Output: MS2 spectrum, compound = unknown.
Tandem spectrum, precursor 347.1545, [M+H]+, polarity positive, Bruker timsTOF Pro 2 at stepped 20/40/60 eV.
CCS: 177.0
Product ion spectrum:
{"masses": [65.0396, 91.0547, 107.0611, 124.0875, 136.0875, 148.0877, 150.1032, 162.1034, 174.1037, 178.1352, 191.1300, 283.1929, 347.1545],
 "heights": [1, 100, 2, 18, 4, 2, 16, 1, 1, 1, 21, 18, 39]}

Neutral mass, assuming [M+H]+: 347.1545 - 1.0073 = 346.1472 Da.
Searched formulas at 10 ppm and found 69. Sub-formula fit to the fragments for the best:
C14H23FN4O3S -0.8 ppm, 100%
C15H27N2O3PS -2.2 ppm, 100%
C17H22N4O2S +2.5 ppm, 100%
C16H27ClN2O2S -2.8 ppm, 100%
Tied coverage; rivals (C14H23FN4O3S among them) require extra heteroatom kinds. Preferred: C17H22N4O2S, +2.5 ppm, RDBE 9.
Annotated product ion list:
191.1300 C10H15N4+, loss of C7H8O2S
150.1032 C8H12N3+, loss of C9H11NO2S
136.0875 C7H10N3+, loss of C10H13NO2S
124.0875 C6H10N3+, loss of C11H13NO2S
91.0547 C7H7+, loss of C10H16N4O2S; benzyl/tropylium
This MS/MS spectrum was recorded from c1ccccc1CS(=O)(=O)N1CCN(c2ncc(C)c(C)n2)CC1, which has the formula C17H22N4O2S.
